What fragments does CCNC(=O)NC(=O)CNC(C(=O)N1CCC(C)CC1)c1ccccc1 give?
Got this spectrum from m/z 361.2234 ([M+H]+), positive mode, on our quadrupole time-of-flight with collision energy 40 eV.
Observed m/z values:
	189.0667 = 18
	188.1443 = 100
	132.0446 = 4
	118.0656 = 26
	112.1125 = 7
	100.1123 = 9
	98.0967 = 5
	91.0544 = 14
